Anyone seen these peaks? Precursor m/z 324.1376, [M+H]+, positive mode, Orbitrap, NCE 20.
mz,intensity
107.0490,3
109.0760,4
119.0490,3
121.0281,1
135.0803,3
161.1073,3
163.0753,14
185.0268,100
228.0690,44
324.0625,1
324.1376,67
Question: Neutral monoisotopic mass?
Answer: 323.1304
Question: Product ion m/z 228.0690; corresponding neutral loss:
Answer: C5H8N2
Question: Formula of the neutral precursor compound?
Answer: C15H21N3O3S
Question: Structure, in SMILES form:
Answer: c1(CN(C)S(=O)(=O)c2ccc(OCC)cc2)cnn(C)c1C
Question: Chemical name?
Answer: N-[(1,5-dimethyl-1H-pyrazol-4-yl)methyl]-4-ethoxy-N-methylbenzenesulfonamide
